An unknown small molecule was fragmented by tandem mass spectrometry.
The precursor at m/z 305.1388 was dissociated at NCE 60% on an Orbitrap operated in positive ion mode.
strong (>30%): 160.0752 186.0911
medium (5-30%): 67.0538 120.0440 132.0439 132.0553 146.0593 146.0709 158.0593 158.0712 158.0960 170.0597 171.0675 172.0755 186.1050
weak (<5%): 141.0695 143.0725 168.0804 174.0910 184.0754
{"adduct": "[M+H]+", "formula": "C18H16N4O", "smiles": "o1c(C2CCCN(c3ccc(C#N)cn3)C2)nc2ccccc12"}
